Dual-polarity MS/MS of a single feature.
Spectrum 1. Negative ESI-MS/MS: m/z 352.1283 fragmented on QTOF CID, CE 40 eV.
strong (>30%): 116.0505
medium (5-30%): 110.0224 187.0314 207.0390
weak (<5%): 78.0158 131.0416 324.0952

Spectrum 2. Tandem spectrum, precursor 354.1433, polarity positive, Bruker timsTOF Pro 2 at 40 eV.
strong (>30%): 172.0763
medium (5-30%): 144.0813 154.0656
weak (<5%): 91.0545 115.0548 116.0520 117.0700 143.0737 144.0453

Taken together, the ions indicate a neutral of 353.1356 from 352.1283 as [M-H]-, 353.1360 from 354.1433 as [M+H]+.
Which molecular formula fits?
C17H18F3N3O2
What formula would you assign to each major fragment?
from the [M-H]- precursor, 207.0390 C7H6F3N2O2-; 116.0505 C8H6N-; 110.0224 C3H3F3N-
Putative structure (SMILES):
c12ccccc1cc(C(=O)NC1CCN(CC(F)(F)F)C1=O)n2CC
What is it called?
1-ethyl-N-[2-oxo-1-(2,2,2-trifluoroethyl)pyrrolidin-3-yl]-1H-indole-2-carboxamide
